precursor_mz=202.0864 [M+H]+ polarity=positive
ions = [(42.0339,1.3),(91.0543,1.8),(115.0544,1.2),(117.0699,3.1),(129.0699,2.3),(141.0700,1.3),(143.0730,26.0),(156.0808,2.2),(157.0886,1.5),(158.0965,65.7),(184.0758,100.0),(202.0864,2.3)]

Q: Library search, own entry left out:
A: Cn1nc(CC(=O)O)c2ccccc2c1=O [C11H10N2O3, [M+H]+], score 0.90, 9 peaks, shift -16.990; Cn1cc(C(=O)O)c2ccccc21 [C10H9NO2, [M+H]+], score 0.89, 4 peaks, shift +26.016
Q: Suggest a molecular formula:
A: C12H11NO2
Q: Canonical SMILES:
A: Cn1ccc(C(=O)O)c1-c1ccccc1
Q: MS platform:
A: Orbitrap ID-X
Q: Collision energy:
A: NCE 30
